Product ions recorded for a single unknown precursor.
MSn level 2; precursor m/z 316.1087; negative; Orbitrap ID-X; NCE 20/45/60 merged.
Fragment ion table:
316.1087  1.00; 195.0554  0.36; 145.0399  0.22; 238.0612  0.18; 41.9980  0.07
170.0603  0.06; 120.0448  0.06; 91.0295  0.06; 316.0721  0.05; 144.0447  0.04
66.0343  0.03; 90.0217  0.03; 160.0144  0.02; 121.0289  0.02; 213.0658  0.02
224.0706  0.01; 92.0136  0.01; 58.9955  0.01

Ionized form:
[M-H]-
Precursor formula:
C19H14N3O2-
Any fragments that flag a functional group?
41.9980 = cyanate
From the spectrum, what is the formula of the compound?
C19H15N3O2
Output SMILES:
O=C(Nc1cccc(NC(=O)c2ccccc2)n1)c1ccccc1
